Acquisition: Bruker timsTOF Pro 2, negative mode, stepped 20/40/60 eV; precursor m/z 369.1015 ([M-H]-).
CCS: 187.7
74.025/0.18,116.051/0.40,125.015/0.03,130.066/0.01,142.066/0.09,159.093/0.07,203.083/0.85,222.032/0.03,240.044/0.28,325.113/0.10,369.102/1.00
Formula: C20H19ClN2O3
Fragments: 325.113 C19H18ClN2O-, 240.044 C11H11ClNO3-, 203.083 C11H11N2O2-, 116.051 C8H6N-, 74.025 C2H4NO2-
Diagnostic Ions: 74.025 = glycinate
Smiles: O=C(CCc1ccccc1Cl)NC(Cc1c[nH]c2ccccc12)C(=O)O
